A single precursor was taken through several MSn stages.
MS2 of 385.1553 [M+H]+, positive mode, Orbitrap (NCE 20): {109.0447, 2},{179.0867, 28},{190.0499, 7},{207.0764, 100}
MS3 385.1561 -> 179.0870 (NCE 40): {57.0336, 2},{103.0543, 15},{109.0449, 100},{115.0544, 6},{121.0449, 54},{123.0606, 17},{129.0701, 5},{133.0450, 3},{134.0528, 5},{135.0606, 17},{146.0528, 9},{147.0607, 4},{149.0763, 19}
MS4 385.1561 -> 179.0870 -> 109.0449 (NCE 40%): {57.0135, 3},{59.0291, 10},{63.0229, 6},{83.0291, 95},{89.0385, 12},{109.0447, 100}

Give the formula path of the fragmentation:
C21H22FN2O4+ -(C10H10N2O3)-> C11H12FO+ -(C4H6O)-> C7H6F+
{"formula": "C21H21FN2O4", "smiles": "CC1Oc2c(cccc2C(=O)NC2(c3ccc(F)cc3)CCOCC2)NC1=O"}
